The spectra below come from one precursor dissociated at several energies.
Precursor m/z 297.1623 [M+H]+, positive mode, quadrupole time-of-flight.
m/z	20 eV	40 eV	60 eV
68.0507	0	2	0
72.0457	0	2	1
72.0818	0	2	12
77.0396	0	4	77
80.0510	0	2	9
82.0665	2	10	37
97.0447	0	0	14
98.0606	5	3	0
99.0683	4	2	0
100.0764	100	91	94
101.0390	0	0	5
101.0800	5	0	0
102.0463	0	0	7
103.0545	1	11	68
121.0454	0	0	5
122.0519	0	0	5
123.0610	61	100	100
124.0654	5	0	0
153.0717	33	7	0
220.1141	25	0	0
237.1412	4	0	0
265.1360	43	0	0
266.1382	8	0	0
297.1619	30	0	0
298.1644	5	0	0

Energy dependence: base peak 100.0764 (C5H10NO+) at low CE -> 123.0610 (C8H8F+) at high CE.
Assign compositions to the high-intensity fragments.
265.1360 C14H18FN2O2+; 220.1141 C13H15FNO+; 153.0717 C9H10FO+; 123.0610 C8H8F+; 103.0545 C8H7+; 100.0764 C5H10NO+; 97.0447 C6H6F+; 82.0665 C5H8N+
Best-fit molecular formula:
C15H21FN2O3
Annotated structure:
COCc1cc(CNC(=O)C2NCCOC2C)ccc1F
